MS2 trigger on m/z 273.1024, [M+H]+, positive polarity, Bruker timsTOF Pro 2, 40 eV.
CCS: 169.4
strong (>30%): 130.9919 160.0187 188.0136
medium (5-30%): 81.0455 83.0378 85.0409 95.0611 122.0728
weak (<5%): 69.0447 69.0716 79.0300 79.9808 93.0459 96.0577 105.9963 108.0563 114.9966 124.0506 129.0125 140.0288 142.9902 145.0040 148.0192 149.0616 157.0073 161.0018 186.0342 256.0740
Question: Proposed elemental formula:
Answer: C10H16N4O3S
Question: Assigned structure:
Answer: CC1CC(NC(=O)Cn2cc(S(N)(=O)=O)cn2)C1
